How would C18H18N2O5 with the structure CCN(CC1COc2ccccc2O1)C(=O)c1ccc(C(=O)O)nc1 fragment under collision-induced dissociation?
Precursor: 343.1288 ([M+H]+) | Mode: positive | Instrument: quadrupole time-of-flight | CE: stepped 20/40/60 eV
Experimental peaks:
**ABUNDANT** 297.124 [C17H17N2O3+] / 325.119 [C18H17N2O4+] / 343.129 [C18H19N2O5+]
**LESS ABUNDANT** 82.066 [C5H8N+] / 147.044 [C9H7O2+] / 148.052 [C9H8O2+] / 150.019 [C7H4NO3+] / 158.060 [C10H8NO+] / 186.055 [C11H8NO2+] / 212.071 / 216.066 [C12H10NO3+] / 269.129 [C16H17N2O2+]
